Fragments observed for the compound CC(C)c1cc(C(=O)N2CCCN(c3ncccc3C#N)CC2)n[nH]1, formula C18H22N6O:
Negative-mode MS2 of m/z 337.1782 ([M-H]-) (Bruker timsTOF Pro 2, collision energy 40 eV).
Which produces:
High, over 30% at m/z 109.0771 [C6H9N2-] 118.0413 [C6H4N3-] 178.0986 [C9H12N3O-] 201.1147 [C11H13N4-].
Mid, 5 to 30% at m/z 66.0348 [C4H4N-] 144.0558 [C8H6N3-] 201.0782 [C10H9N4O-].
Low, up to 5% at m/z 117.0484.
